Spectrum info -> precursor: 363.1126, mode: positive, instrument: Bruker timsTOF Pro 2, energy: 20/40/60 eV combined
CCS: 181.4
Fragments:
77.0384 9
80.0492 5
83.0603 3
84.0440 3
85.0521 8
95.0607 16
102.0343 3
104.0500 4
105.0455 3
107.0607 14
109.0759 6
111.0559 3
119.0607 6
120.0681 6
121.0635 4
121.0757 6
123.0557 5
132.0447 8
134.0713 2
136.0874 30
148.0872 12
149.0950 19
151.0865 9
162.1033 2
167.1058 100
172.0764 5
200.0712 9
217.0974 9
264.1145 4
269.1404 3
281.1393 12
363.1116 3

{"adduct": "[M+H]+", "formula": "C16H18N4O4S", "smiles": "Cn1cc(C2OCCC2NS(=O)(=O)Cc2noc3ccccc23)cn1"}
